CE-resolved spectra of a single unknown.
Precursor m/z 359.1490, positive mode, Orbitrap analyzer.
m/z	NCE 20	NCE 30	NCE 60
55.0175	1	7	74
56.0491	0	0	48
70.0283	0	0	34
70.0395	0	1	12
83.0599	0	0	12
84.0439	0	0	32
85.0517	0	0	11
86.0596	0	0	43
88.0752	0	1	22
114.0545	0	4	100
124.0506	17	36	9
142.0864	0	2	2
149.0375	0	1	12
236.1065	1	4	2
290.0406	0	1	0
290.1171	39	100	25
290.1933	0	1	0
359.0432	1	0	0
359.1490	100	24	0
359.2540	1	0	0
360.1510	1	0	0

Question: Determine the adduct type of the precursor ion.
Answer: [M+H]+
Question: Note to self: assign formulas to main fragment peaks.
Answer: 290.1171 C11H20N3O4S+; 149.0375 C4H9N2O2S+; 124.0506 C5H6N3O+; 88.0752 C4H10NO+; 86.0596 C4H8NO+; 84.0439 C4H6NO+; 83.0599 C4H7N2+; 70.0395 C2H4N3+
Question: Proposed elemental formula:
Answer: C13H22N6O4S
Question: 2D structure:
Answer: O=C(CCn1cncn1)N1CCN(S(=O)(=O)N2CCOCC2)CC1
